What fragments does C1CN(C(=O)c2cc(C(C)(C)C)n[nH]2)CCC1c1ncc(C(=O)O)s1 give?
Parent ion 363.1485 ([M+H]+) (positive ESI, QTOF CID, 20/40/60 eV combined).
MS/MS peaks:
over 30%: 151.087 [C8H11N2O+], 363.149 [C17H23N4O3S+]. 5 to 30%: 213.070, 136.063 [C7H8N2O+], 108.069 [C6H8N2+]. up to 5%: 95.025 [C4H3N2O+].
